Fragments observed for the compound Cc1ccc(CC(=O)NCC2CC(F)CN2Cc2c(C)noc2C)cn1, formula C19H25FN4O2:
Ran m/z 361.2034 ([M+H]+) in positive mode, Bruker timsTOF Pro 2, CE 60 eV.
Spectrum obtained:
68.051	12;
77.039	5;
79.055	4;
80.050	3;
82.066	8;
102.072	29;
106.066	32;
107.073	23;
110.061	16;
121.077	3;
134.061	100;
151.088	6
